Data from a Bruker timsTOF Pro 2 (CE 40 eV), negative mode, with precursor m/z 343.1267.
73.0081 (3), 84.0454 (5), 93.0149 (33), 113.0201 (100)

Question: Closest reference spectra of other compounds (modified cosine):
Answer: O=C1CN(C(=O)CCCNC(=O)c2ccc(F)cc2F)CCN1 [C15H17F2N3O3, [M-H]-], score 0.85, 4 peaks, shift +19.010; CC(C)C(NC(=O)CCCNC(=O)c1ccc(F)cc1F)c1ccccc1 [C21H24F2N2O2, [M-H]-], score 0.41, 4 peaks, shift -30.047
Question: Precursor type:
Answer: [M-H]-
Question: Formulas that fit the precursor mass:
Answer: C19H18F2N2O2 (+1.0 ppm), C14H16N8O3 (-1.6 ppm), C14H19ClF2N6 (+3.5 ppm), C15H27Cl2FO3 (+5.4 ppm); 70 CHNOPSFCl formulas within 10 ppm
Question: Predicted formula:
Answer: C19H18F2N2O2
Question: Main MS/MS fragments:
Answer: 113.0201 C6H3F2-, 93.0149 C6H2F-, 84.0454 C4H6NO-
Question: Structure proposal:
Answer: O=C(NCc1ccccc1CN1CCCC1=O)c1cccc(F)c1F
